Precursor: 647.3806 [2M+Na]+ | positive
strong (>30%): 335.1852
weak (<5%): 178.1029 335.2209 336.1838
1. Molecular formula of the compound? C18H24N4O
2. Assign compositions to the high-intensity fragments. 335.1852 C18H24N4NaO+
3. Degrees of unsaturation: 9
4. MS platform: Bruker timsTOF Pro 2
5. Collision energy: 40 eV
6. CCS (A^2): 254.2
